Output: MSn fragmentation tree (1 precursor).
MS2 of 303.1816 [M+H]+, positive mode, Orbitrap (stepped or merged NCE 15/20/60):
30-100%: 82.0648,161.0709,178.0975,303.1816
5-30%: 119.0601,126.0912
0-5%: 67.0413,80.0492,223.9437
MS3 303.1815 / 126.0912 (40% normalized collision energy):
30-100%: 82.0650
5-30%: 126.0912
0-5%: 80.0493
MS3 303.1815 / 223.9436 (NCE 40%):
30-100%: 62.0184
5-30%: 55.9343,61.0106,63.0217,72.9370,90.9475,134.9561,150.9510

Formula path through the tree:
C16H23N4O2+, minus C9H11N3O gives C7H12NO+
1. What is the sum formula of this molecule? C16H22N4O2
2. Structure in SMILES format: O=C(CCC1CCNC1)NCCn1c(=O)[nH]c2ccccc21
